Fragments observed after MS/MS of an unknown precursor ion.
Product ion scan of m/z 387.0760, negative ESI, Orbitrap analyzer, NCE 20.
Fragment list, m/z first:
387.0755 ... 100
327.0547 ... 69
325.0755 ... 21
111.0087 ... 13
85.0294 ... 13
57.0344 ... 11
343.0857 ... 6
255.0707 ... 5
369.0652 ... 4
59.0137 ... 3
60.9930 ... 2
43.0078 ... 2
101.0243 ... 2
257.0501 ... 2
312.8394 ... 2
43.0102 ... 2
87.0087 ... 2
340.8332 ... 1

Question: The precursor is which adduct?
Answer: [M-H]-
Question: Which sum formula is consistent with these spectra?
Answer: C18H22Cl2O5
Question: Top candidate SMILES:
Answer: O=C(O)CC1(O)CC(CCCCCCc2ccc(Cl)cc2Cl)OC1=O
